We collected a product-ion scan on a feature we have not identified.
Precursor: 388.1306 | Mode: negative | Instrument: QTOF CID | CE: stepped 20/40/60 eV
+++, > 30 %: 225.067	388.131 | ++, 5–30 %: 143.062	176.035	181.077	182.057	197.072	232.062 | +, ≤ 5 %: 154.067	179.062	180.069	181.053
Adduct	[M-H]-
Neutral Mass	389.1376
Precursor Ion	C22H18N3O4-
Fragments	232.062 C12H10NO4-, 225.067 C13H9N2O2-, 197.072 C12H9N2O-, 181.077 C12H9N2-, 179.062 C12H7N2-, 176.035 C9H6NO3-, 154.067 C11H8N-, 143.062 C9H7N2-
Formula	C22H19N3O4
Rdbe	15
Groups	amide; lactam; benzene ring; pyridine
Smiles	C1C(C(=O)Nc2cccc3ncccc23)CC(=O)N1c1ccc2c(c1)OCCO2
